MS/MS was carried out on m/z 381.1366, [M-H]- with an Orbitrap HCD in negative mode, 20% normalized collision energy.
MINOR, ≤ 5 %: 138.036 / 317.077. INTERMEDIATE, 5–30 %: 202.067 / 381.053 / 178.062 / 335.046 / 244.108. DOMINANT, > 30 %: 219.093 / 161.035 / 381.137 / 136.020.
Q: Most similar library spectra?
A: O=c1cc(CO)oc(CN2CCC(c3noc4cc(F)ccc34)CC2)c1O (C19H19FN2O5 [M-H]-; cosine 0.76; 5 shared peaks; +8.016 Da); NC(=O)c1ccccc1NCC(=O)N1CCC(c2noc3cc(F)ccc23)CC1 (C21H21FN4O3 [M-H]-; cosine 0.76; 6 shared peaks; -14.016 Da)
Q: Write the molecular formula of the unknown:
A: C20H19FN4O3
Q: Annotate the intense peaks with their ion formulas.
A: 244.108 C13H14N3O2-; 178.062 C8H8N3O2-; 161.035 C8H5N2O2-; 138.036 C7H5FNO-
Q: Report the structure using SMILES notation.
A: O=C(NCC(=O)N1CCC(c2noc3cc(F)ccc23)CC1)c1cccnc1
